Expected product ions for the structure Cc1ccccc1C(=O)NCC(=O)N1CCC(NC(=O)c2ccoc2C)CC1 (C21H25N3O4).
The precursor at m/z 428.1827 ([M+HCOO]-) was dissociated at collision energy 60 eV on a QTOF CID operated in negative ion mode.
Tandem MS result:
207.1150 / 100.0 "C11H15N2O2-"
81.0350 / 43.5 "C5H5O-"
124.0394 / 28.5 "C6H6NO2-"
174.0558 / 22.5 "C10H8NO2-"
191.0820 / 17.1 "C10H11N2O2-"
179.1190 / 14.7 "C10H15N2O-"
123.0323 / 14.4 "C6H5NO2-"
130.0659 / 11.2 "C9H8N-"
128.0498 / 9.6 "C9H6N-"
146.0609 / 8.2 "C9H8NO-"
136.0757 / 6.6 "C8H10NO-"
150.0927 / 3.6 "C9H12NO-"
